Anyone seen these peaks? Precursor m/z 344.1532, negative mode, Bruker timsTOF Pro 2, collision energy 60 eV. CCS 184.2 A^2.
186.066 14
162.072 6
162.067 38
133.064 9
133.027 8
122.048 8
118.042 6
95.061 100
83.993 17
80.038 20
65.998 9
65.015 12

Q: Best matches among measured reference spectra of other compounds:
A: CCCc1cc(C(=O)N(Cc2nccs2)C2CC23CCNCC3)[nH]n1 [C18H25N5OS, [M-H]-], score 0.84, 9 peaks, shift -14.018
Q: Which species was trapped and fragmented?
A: [M-H]-
Q: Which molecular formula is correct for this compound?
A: C17H23N5OS
Q: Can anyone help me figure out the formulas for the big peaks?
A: 162.067 C8H8N3O-; 118.042 C6H4N3-; 95.061 C5H7N2-; 80.038 C4H4N2-; 65.015 C3HN2-
Q: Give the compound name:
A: N-{6-azaspiro[2.5]octan-1-yl}-5-ethyl-N-[(1,3-thiazol-2-yl)methyl]-1H-pyrazole-3-carboxamide
Q: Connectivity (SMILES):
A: C1CNCCC12CC2N(Cc1nccs1)C(=O)c1cc(CC)[nH]n1
